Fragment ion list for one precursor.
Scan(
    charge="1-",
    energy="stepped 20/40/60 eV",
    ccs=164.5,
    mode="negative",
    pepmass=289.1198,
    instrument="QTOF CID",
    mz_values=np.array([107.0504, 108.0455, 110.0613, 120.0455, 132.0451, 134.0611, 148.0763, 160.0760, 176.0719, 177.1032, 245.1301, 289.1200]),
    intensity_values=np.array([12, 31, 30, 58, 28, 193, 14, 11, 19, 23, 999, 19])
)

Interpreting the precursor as [M-H]- gives M = 289.1198 + 1.0073, i.e. 290.1271 Da.
Candidates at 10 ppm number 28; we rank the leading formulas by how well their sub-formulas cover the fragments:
C8H18N8O2S -0.9 ppm, 100%
C15H18N2O4 +1.4 ppm, 100%
C9H19N6O3P +5.0 ppm, 100%
Fragment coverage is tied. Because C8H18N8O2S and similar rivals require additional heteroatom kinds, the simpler C15H18N2O4 is chosen (+1.4 ppm; RDBE 8).
Annotated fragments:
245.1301 C14H17N2O2-, loss of carbon dioxide (CO2)
134.0611 C8H8NO-, loss of C7H9NO3
120.0455 C7H6NO-, loss of C8H11NO3
110.0613 C6H8NO-, loss of C9H9NO3
108.0455 C6H6NO-, loss of C9H11NO3
Match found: C15H18N2O4 / O=C(O)C1(C(=O)N2CCN(c3cccc(O)c3)CC2)CC1
